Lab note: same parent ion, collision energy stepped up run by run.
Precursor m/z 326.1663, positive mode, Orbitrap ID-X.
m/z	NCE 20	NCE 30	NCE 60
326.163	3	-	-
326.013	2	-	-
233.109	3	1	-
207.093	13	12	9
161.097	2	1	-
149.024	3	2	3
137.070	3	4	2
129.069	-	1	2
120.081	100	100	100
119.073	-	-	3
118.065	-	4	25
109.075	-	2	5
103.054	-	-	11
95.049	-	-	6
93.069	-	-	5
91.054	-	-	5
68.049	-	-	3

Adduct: [M+H]+
Formula: C22H19N3
Name: 4-(1,3-diphenylimidazolidin-2-yl)benzonitrile
Smiles: c1cccc(N2CCN(c3ccccc3)C2c2ccc(C#N)cc2)c1
